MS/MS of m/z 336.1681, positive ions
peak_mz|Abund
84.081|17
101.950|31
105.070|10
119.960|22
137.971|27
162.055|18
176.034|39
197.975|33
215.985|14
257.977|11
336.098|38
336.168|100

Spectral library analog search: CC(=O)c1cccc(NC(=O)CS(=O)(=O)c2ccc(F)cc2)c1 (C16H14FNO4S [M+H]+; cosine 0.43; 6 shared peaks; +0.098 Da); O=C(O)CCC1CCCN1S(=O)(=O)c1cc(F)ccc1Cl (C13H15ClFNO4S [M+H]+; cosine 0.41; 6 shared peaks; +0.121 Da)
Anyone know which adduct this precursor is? [M+Na]+
Chemical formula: C18H23N3O2
Elucidated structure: Cc1nc(C2(NC(=O)CC(C)c3ccccc3)CCCC2)no1
Instrument: Orbitrap ID-X
CE: NCE 20/45/60 merged
